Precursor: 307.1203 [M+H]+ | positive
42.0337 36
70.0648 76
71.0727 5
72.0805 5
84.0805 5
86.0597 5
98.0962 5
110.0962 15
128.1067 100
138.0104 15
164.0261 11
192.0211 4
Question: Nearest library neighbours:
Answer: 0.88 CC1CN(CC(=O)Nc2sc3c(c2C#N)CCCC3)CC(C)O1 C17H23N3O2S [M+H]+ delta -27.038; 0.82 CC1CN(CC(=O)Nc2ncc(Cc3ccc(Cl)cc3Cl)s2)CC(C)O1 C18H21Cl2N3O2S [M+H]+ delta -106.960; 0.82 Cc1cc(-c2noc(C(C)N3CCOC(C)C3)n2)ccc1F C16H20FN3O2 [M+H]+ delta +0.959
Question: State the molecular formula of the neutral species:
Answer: C16H19ClN2O2
Question: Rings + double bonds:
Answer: 8
Question: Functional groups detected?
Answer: tertiary amine; benzene ring; morpholine; aryl chloride
Question: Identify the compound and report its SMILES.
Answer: CC1CN(Cc2cc(-c3ccc(Cl)cc3)no2)C(C)CO1
Question: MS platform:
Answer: Orbitrap ID-X
Question: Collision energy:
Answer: NCE 60
